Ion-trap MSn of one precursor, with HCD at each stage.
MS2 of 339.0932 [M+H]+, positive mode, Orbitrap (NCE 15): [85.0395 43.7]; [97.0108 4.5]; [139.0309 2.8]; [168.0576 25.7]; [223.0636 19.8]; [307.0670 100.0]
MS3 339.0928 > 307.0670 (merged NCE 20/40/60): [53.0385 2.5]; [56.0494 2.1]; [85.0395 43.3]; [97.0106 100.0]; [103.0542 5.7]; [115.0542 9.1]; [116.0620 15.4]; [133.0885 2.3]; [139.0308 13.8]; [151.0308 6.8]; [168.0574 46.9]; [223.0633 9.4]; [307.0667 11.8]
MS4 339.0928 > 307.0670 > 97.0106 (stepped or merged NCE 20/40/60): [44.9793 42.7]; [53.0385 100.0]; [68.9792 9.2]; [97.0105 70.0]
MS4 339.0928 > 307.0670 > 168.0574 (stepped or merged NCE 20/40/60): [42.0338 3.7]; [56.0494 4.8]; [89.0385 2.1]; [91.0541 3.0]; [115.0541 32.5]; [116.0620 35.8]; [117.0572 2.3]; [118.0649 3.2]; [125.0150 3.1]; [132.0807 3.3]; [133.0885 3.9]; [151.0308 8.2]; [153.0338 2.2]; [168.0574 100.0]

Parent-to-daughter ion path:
C16H20ClN2O2S+ -(CH4O)-> C15H16ClN2OS+ -(C10H11ClN2O)-> C5H5S+
C16H20ClN2O2S+ -(CH4O)-> C15H16ClN2OS+ -(C6H5NOS)-> C9H11ClN+
What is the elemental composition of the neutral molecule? C16H19ClN2O2S. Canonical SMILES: COC(C)(CNC(=O)NCc1cccs1)c1cccc(Cl)c1.
